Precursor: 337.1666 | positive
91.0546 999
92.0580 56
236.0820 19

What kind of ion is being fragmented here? [M+H]+. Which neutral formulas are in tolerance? C19H20N4O2 (+2.1 ppm), C19H28OS2 (+3.5 ppm), C14H20F4N4O (+5.9 ppm); 44 CHNOPSFCl formulas within 10 ppm. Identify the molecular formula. C19H20N4O2. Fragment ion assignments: 91.0546 C7H7+. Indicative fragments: 91.0546 = benzyl/tropylium. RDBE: 12. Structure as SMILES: O=C(NCC1CCCO1)c1cnc2c(cnn2Cc2ccccc2)c1. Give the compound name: 1-benzyl-N-[(oxolan-2-yl)methyl]-1H-pyrazolo[3,4-b]pyridine-5-carboxamide. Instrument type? Bruker timsTOF Pro 2. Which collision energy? 60 eV. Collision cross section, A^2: 187.5.
